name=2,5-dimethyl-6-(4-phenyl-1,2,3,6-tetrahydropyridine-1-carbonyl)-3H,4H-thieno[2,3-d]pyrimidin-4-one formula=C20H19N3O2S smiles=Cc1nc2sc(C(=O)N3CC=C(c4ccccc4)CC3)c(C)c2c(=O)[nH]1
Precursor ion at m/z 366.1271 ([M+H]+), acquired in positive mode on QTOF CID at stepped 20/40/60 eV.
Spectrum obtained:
110.0064 3
138.0012 6
179.0277 8 C8H7N2OS+
207.0228 100
236.0494 3
366.1276 14 C20H20N3O2S+
CCS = 192.7
